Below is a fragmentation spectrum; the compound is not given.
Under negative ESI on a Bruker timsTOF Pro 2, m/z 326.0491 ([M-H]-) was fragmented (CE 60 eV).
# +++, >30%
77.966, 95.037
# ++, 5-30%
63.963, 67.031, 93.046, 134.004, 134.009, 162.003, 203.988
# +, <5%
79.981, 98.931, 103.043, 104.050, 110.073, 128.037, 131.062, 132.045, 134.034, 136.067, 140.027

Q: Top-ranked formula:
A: C12H14ClN5O2S
Q: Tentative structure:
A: Cc1ccc(S(=O)(=O)N2CCC(c3nn[nH]n3)C2)c(Cl)c1
Q: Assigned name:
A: 5-[1-(2-chloro-4-methylbenzenesulfonyl)pyrrolidin-3-yl]-2H-1,2,3,4-tetrazole
